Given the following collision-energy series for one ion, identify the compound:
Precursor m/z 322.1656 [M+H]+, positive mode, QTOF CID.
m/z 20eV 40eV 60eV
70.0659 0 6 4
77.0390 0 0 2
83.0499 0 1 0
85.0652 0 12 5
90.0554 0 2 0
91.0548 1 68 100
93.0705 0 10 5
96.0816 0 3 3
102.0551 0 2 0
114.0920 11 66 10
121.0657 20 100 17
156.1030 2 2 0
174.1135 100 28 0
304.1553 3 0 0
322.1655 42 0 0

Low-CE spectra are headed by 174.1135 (C8H16NO3+); high-CE spectra are headed by 91.0548 (C7H7+).
Q: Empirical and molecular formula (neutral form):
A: C17H23NO5
Q: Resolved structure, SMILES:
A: COc1ccccc1CC(=O)N(CCC(=O)O)CC1CCCO1
